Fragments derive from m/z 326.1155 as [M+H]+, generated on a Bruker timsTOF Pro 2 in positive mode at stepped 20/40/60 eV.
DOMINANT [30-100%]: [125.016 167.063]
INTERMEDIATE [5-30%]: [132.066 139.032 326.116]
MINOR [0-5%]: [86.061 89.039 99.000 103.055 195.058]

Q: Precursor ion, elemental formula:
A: C16H21ClNO4+
Q: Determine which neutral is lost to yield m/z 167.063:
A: C6H9NO4
Q: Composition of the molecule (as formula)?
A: C16H20ClNO4
Q: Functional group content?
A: carboxylic acid; amide; benzene ring; morpholine; aryl chloride
Q: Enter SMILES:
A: CC(C)(Cc1cccc(Cl)c1)C(=O)N1CCOC(C(=O)O)C1
